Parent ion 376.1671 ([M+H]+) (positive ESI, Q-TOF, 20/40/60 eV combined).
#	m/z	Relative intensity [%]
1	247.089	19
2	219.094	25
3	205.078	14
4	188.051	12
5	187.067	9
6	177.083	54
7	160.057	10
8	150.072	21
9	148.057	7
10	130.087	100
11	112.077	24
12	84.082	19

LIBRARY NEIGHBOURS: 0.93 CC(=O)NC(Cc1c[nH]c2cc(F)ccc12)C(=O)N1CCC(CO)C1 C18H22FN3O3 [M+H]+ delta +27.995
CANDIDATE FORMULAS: C20H26NO4P (-0.3 ppm), C19H22FN3O4 (+1.0 ppm), C14H32Cl2N3O2P (-2.9 ppm), C12H27F2N5O2S2 (+6.4 ppm), C13H31Cl2N5OS (-7.5 ppm); 86 CHNOPSFCl formulas within 10 ppm
FORMULA: C19H22FN3O4
DIAGNOSTIC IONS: 84.082 = tetrahydropyridinium (piperidine type)
SMILES: C(=O)(O)C1CCCN(C(=O)C(Cc2c[nH]c3cc(F)ccc23)NC(C)=O)C1
